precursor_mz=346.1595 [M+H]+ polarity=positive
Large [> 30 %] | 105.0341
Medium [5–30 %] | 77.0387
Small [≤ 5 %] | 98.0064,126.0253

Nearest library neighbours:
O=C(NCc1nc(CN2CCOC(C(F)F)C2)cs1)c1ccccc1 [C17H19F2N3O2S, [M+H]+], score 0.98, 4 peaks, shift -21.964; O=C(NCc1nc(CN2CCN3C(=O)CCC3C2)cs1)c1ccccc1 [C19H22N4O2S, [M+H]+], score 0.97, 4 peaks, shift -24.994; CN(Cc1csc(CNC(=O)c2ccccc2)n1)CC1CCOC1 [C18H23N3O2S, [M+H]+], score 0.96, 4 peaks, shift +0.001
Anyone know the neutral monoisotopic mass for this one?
345.1511
Possible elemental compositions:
C13H26F2NO5P (+1.6 ppm), C18H23N3O2S (+3.3 ppm), C23H23NS (-8.4 ppm); 57 CHNOPSFCl formulas within 10 ppm
Predicted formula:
C18H23N3O2S
Annotate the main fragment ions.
105.0341 C7H5O+; 77.0387 C6H5+
What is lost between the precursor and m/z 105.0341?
C11H19N3OS
Deduced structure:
COC1CCN(Cc2csc(CNC(=O)c3ccccc3)n2)CC1
Instrument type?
Bruker timsTOF Pro 2
Which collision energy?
60 eV
CCS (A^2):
179.3
